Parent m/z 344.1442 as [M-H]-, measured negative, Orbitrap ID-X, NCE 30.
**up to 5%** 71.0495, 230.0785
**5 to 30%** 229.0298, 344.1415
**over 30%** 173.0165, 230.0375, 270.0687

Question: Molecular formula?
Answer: C18H23N3O2S
Question: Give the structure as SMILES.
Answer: CCCCOCCCN1CC(=O)C(c2nc3ccccc3s2)=C1N
Question: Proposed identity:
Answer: (Chimeric precursor selection)
